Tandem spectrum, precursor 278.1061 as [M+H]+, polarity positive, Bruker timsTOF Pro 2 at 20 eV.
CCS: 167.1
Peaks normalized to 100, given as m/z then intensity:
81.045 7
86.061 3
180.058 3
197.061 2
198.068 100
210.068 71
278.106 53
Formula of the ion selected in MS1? C14H17ClN3O+. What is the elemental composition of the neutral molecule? C14H16ClN3O. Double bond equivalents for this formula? 8. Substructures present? tertiary amine; benzene ring; morpholine; imidazole; aryl chloride. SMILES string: Clc1ccc(C2CN(Cc3ncc[nH]3)CCO2)cc1.
